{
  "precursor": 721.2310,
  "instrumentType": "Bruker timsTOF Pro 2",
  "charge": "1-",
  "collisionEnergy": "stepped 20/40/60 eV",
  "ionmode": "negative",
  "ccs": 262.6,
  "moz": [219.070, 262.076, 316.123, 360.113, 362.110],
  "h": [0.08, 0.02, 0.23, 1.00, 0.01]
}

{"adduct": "[2M-H]-", "formula": "C18H20ClN3O3", "precursor_ion": "C36H39Cl2N6O6-", "groups": "carboxylic acid; amide; benzene ring; pyrrolidine; pyrazole; aryl chloride", "smiles": "Cc1nn(Cc2ccc(Cl)cc2)c(C)c1C(=O)N1CCC(C(=O)O)C1"}
